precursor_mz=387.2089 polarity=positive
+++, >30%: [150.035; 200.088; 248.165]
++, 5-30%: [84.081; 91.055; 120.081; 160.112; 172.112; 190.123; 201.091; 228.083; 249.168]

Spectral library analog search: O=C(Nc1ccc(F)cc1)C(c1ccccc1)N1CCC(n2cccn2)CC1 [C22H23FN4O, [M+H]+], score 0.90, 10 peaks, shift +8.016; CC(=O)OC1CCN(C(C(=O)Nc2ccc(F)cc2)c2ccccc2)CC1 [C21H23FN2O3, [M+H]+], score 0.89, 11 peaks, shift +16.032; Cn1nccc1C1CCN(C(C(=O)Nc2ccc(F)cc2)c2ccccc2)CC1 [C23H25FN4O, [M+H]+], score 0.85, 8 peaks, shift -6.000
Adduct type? [M+H]+
Give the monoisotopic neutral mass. 386.2006
Determine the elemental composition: C22H27FN2O3
Molecular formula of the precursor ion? C22H28FN2O3+
Write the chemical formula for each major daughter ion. 228.083 C14H11FNO+, 200.088 C13H11FN+, 150.035 C8H5FNO+
Any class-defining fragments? 91.055 = benzyl/tropylium; 84.081 = tetrahydropyridinium (piperidine type)
Which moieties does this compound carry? amide; alcohol; tertiary amine; benzene ring; piperidine; aryl fluoride
Inferred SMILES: O=C(Nc1ccc(F)cc1)C(c1ccccc1)N1CCC(OCCCO)CC1
State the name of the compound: N-(4-fluorophenyl)-2-[4-(3-hydroxypropoxy)piperidin-1-yl]-2-phenylacetamide
Instrument: Bruker timsTOF Pro 2
Collision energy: 40 eV
Collision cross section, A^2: 198.8
